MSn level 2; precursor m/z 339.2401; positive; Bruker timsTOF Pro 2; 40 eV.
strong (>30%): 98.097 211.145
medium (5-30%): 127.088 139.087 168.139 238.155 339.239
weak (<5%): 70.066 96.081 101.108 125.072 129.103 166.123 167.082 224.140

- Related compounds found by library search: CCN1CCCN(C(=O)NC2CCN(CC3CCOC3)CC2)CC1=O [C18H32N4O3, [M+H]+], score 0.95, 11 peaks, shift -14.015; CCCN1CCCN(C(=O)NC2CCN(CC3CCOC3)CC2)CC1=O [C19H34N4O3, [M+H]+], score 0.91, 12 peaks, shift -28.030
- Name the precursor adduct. [M+H]+
- Assigned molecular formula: C17H30N4O3
- Fragment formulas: 238.155 C12H20N3O2+; 211.145 C11H19N2O2+; 139.087 C7H11N2O+; 127.088 C6H11N2O+; 98.097 C6H12N+
- What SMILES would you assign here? CN1CCCN(C(=O)NC2CCN(CC3CCOC3)CC2)CC1=O
